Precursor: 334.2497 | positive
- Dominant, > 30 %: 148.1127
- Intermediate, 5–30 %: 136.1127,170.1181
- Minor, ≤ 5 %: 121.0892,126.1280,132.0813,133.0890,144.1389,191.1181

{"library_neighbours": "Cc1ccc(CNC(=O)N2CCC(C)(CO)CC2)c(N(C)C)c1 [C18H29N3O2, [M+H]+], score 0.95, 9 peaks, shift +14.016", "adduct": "[M+H]+", "formula": "C19H31N3O2", "groups": "alcohol, aniline nitrogen, urea, benzene ring, piperidine", "smiles": "CCC1(CO)CCN(C(=O)NCc2ccc(C)cc2N(C)C)CC1", "name": "N-{[2-(dimethylamino)-4-methylphenyl]methyl}-4-ethyl-4-(hydroxymethyl)piperidine-1-carboxamide", "instrument": "Bruker timsTOF Pro 2", "collision_energy": "40 eV", "ccs": "188.5"}
